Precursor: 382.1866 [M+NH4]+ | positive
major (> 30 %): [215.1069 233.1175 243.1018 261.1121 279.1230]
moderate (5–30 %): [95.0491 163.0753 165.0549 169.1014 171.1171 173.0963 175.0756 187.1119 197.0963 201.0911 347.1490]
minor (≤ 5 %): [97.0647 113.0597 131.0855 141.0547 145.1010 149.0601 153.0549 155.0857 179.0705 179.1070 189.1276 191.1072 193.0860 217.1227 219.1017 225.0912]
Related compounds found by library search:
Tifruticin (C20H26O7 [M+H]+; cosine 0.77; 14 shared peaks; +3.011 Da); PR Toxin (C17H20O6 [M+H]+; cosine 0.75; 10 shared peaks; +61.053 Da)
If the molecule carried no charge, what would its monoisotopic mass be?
364.1522
Candidate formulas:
C19H24O7 (+1.6 ppm), C15H23F3N4OS (-4.6 ppm), C15H29ClF3O2P (-5.0 ppm); 42 CHNOPSFCl formulas within 5 ppm
Which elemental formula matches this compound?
C19H24O7
Can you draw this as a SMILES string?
C=C1C(=O)OC2C=C(C)C(O)CC(=O)C(C)(O)CC(OC(=O)C(=C)C)C12
Which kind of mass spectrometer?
Orbitrap ID-X
Collision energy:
NCE 15
